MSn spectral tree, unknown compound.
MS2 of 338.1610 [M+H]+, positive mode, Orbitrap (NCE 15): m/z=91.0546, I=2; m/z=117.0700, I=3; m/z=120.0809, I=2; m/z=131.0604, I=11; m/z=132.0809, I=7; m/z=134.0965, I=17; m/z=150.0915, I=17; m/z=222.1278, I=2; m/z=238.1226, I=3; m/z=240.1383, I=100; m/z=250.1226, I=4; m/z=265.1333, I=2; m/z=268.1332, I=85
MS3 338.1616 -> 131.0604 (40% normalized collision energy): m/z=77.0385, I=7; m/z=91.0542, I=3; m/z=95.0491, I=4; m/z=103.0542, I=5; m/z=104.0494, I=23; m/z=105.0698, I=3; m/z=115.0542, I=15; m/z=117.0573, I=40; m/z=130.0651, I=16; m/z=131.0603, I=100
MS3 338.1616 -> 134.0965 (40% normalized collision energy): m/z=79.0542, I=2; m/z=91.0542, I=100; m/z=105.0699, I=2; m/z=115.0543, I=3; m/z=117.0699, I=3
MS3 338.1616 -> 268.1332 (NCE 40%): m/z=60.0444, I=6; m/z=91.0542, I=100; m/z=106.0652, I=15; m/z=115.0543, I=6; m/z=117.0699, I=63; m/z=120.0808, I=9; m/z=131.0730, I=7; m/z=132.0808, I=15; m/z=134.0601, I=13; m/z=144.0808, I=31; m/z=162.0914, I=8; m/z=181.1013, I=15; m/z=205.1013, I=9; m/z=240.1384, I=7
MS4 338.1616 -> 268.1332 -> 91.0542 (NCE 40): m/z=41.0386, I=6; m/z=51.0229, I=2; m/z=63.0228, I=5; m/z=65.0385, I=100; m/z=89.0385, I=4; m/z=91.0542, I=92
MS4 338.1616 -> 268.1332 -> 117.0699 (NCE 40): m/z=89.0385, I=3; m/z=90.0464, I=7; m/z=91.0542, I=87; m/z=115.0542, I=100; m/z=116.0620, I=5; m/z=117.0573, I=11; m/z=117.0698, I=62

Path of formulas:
C18H20N5O2+ -(C9H8N4O2)-> C9H12N+
C18H20N5O2+ -(CH2N4)-> C17H18NO2+ -(C10H11NO2)-> C7H7+
C18H20N5O2+ -(CH2N4)-> C17H18NO2+ -(C8H9NO2)-> C9H9+
Q: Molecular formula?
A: C18H19N5O2
Q: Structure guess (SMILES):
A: O=C(NC(CO)Cc1ccccc1)C(c1ccccc1)n1cnnn1
